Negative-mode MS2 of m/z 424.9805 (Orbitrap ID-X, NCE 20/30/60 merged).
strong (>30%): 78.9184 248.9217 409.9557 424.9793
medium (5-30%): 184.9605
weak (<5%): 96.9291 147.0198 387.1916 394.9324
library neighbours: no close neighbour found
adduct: [M-H]-
neutral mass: 425.9885
formula: C16H15BrN2O5S
fragments: 409.9557 C15H11BrN2O5S-, 248.9217 C7H6BrO3S-, 184.9605 C7H6BrO-, 78.9184 Br-
neutral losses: CH3 (a methyl radical) to 409.9557
class: Benzene and substituted derivatives / Sulfanilides
smiles: COc1cc2onc(C)c2cc1NS(=O)(=O)c1cc(Br)ccc1OC
